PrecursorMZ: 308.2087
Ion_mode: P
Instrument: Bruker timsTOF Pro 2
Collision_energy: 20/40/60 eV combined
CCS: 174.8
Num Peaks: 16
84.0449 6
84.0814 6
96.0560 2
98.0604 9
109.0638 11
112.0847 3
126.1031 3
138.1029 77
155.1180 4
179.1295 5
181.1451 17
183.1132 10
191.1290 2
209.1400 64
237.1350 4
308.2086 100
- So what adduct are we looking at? [M+H]+
- Formula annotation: C15H25N5O2
- What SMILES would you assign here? CCCc1n[nH]c(C2CN(CC(=O)N3CCCC3)CCO2)n1
